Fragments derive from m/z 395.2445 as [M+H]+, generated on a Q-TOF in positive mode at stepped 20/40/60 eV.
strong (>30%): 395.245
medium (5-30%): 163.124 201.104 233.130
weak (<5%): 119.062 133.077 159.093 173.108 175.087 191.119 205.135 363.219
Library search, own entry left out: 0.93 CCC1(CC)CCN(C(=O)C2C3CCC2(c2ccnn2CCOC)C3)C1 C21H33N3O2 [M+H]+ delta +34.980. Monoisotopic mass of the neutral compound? 394.2369. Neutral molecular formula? C23H30N4O2. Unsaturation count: 11. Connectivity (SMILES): COCCn1nccc1C12CCC(C1)C2C(=O)N1CCC(c2cccnc2)CC1.
